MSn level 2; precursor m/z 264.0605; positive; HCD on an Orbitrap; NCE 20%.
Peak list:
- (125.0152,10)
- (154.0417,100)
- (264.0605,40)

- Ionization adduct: [M+H]+
- MolecularFormula: C14H14ClNS
- 2D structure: Clc1ccccc1CN1CCc2sccc2C1
- Proposed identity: ticlopidine
